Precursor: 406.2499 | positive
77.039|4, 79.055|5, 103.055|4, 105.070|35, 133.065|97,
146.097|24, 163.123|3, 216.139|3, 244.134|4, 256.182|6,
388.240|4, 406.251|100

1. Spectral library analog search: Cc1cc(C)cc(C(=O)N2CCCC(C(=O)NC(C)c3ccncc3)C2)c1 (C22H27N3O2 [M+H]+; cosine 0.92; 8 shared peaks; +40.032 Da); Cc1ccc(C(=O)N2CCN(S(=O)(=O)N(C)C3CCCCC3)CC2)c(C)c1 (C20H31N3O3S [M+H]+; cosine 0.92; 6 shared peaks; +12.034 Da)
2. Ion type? [M+H]+
3. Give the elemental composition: C25H31N3O2
4. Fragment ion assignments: 146.097 C10H12N+, 133.065 C9H9O+, 105.070 C8H9+
5. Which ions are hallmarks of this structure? 77.039 = phenyl
6. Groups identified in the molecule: amide; benzene ring; pyridine; piperidine
7. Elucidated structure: Cc1cc(C)cc(C(=O)N2CCCC(C(=O)NCc3ccc4c(n3)CCCC4)C2)c1
8. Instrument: Bruker timsTOF Pro 2
9. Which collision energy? 20/40/60 eV combined
10. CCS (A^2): 197.7
